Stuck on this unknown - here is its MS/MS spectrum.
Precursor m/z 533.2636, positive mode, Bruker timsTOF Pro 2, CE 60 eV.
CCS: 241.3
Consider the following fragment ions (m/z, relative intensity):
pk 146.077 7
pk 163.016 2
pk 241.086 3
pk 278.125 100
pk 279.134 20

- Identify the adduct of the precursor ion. [2M+Na]+
- Neutral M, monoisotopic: 255.1372
- Exercise: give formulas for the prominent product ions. 278.125 C15H17N3NaO+
- Which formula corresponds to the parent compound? C15H17N3O
- SMILES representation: CC1CCCN(C(=O)c2cc[nH]n2)c2ccccc21
